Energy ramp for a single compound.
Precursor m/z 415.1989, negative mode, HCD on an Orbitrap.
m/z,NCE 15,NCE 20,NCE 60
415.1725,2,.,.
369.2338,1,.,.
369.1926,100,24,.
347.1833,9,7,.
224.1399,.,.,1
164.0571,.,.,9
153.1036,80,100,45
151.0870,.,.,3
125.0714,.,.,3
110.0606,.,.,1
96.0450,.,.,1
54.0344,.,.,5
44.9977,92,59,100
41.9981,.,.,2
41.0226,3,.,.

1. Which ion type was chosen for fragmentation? [M+HCOO]-
2. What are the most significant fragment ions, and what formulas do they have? 369.1926 C20H25N4O3-, 153.1036 C8H13N2O-
3. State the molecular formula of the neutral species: C20H26N4O3
4. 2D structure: O=C(NC1CC1)C1CCCN1C(=O)NCc1ccc(N2CCCC2=O)cc1
